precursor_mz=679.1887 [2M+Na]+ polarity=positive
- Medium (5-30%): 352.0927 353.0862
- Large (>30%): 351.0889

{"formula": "C16H16N4O2S", "fragments": "351.0889 C16H16N4NaO2S+", "rdbe": "11", "instrument": "Bruker timsTOF Pro 2", "collision_energy": "20 eV", "ccs": "242.5"}
